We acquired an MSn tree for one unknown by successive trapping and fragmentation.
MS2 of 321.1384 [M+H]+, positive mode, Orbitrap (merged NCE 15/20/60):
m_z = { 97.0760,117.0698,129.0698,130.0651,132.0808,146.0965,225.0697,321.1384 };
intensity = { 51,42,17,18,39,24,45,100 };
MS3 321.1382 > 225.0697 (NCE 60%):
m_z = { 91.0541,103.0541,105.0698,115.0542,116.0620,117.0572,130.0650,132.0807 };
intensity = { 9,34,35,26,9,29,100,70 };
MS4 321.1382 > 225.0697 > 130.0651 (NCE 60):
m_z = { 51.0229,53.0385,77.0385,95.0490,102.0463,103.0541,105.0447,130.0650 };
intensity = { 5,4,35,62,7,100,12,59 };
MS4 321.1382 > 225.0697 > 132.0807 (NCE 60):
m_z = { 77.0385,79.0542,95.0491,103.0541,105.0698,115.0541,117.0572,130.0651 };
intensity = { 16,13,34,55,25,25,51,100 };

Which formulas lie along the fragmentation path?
C15H21N4O2S+ -(C5H8N2)-> C10H13N2O2S+ -(CH5NO2S)-> C9H8N+
C15H21N4O2S+ -(C5H8N2)-> C10H13N2O2S+ -(CH3NO2S)-> C9H10N+
1. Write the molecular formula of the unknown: C15H20N4O2S
2. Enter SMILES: Cc1nn(C)cc1S(=O)(=O)NCC1Cc2ccccc2CN1
